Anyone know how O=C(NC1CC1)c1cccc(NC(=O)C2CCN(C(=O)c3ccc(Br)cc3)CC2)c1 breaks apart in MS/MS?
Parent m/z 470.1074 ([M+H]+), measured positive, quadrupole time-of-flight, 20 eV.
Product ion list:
moz = [177.1029, 270.1606, 413.0506, 470.1094]
abundance = [320, 311, 567, 999]
